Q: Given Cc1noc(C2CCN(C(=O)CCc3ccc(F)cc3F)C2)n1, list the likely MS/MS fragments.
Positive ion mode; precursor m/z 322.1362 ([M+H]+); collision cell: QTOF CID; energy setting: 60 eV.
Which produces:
Large, >30%: 101.0388, 127.0357. Medium, 5-30%: 69.0338, 70.0657, 75.0233, 101.0200, 121.0452, 125.0713, 141.0514. Small, <5%: 68.0496, 80.0494, 82.0527, 95.0295, 97.0762, 98.0601, 107.0298, 115.0359.
